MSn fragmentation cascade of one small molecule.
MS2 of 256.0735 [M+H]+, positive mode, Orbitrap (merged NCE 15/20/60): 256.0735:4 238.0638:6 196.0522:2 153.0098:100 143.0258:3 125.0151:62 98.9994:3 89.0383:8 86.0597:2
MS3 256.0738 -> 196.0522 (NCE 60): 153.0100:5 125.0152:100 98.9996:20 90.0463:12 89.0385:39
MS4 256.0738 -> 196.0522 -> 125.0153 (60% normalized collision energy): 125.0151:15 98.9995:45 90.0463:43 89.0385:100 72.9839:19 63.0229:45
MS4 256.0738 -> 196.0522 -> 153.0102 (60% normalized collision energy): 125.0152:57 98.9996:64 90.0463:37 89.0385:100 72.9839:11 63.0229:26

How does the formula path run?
C12H15ClNO3+ -(C2H4O2)-> C10H11ClNO+ -(C3H5NO)-> C7H6Cl+
C12H15ClNO3+ -(C2H4O2)-> C10H11ClNO+ -(C2H5N)-> C8H6ClO+
1. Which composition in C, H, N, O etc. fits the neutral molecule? C12H14ClNO3
2. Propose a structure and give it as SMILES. Cc1cc(Cl)ccc1C(=O)NC(C)CC(=O)O
